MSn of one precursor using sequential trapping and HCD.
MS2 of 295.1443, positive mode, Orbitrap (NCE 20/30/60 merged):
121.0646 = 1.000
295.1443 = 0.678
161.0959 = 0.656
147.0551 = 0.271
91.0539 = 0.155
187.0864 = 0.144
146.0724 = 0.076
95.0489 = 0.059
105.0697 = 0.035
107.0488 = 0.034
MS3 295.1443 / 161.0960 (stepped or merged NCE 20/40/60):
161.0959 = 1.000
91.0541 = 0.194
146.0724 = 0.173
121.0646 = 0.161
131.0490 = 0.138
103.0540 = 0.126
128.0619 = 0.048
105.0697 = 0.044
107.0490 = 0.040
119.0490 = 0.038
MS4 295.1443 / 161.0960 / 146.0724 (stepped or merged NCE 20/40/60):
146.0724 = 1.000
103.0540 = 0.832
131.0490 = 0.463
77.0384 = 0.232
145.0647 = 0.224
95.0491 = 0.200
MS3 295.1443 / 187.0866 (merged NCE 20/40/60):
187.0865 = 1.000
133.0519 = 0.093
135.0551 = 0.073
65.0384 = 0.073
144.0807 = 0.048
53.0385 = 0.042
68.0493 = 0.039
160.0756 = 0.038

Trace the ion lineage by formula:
C18H19N2O2+, minus C7H6N2O gives C11H13O+, minus CH3 gives C10H10O+
C18H19N2O2+, minus C7H8O gives C11H11N2O+
Q: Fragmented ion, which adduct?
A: [M+H-H2O]+
Q: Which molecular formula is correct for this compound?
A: C18H20N2O3
Q: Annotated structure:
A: COc1ccc(CC(C)(O)CNc2nc3ccccc3o2)cc1
